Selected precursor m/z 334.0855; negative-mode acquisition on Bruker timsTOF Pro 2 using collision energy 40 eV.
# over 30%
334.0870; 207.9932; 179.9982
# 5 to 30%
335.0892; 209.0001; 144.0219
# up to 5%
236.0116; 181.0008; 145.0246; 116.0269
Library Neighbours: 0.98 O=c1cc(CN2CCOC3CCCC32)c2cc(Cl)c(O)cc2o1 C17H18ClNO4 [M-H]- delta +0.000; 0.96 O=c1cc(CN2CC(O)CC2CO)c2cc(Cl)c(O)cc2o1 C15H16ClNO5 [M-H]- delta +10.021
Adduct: [M-H]-
Neutral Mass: 335.0924
Formula: C17H18ClNO4
Smiles: O=c1cc(CN2CCOCC3(CC3)C2)c2cc(Cl)c(O)cc2o1
Name: 6-chloro-7-hydroxy-4-({5-oxa-8-azaspiro[2.6]nonan-8-yl}methyl)-2H-chromen-2-one
